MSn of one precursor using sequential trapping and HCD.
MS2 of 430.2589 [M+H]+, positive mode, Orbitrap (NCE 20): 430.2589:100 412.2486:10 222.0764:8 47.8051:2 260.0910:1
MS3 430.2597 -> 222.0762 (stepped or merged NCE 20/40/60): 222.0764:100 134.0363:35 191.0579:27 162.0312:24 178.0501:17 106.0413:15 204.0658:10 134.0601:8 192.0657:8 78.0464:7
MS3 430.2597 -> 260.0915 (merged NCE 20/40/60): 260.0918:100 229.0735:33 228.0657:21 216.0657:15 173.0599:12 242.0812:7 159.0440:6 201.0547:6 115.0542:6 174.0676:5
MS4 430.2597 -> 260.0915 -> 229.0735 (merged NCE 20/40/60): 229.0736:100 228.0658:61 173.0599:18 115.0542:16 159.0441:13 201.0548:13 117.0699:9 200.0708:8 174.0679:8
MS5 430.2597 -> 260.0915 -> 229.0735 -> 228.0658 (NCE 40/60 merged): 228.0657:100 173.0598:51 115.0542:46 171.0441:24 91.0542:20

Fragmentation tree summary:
C25H36NO5+ -(C14H24O)-> C11H12NO4+
C25H36NO5+ -(C11H22O)-> C14H14NO4+ -(CH3O)-> C13H11NO3+ -(H)-> C13H10NO3+
- Anyone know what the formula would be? C25H35NO5
- Common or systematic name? Stachybotramide
- Identify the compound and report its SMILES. CC1CCC2C(C)(C)C(O)CCC2(C)C12Cc1c(O)cc3c(c1O2)CN(CCO)C3=O
